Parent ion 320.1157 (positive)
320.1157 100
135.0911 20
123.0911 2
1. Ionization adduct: [M+H]+
2. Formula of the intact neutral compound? C16H18ClN3O2
3. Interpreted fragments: 135.0911 C8H11N2+
4. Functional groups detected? amide; benzene ring; pyrazole; aryl chloride
5. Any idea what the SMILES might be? O=C(COc1ccc(Cl)cc1)NCc1cnn2c1CCCC2
6. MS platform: Orbitrap ID-X
7. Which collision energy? NCE 15%
